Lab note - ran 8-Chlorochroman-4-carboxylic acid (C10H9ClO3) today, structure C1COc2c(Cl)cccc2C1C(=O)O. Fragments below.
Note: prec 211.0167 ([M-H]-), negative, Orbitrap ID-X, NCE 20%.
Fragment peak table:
[145.0288, 6.6] <C9H5O2->
[153.0106, 2.2] <C8H6ClO->
[167.0260, 100.0] <C9H8ClO->
[181.0053, 14.9] <C9H6ClO2->
